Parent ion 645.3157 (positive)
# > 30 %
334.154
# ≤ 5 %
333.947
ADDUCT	[2M+Na]+
FORMULA	C18H21N3O2
FRAGMENTS	334.154 C18H21N3NaO2+
RDBE	10
INSTRUMENT	Bruker timsTOF Pro 2
COLLISION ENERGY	40 eV
CCS	274.1
